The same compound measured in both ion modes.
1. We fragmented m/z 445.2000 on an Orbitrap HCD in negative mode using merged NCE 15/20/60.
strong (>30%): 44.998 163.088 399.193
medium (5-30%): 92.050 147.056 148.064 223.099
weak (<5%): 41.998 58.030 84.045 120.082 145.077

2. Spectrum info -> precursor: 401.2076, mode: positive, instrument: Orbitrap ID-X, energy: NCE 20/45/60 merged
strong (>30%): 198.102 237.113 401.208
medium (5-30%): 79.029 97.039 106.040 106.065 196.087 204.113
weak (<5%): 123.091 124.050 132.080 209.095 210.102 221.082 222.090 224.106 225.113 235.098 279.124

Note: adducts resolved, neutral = 400.2018 from 445.2000 as [M+HCOO]-; 400.2003 from 401.2076 as [M+H]+.
FORMULA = C23H24N6O
FRAGMENTS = from the [M+HCOO]- precursor, 399.193 C23H23N6O-, 223.099 C13H11N4-, 163.088 C9H11N2O-, 148.064 C8H8N2O-, 147.056 C8H7N2O-
SMILES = Cc1ccc(-c2nc3cnccn3c2NCCC(=O)NC(C)c2ccccn2)cc1
